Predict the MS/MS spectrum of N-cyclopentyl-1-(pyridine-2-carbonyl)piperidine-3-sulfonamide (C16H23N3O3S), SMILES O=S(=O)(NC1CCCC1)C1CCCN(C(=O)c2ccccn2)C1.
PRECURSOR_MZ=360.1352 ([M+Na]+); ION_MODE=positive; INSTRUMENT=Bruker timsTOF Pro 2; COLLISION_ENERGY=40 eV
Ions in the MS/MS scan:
78.034;19.1 "C5H4N+",106.029;45.1 "C6H4NO+",
135.053;7.0,135.057;12.2 "C7H7N2O+",
168.047;3.2 "C8H10NOS+",172.075;3.3,
189.102;82.7 "C11H13N2O+",190.097;4.0,
211.086;27.2,292.071;7.0,
360.135;100.0 "C16H23N3NaO3S+"
CCS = 181.7
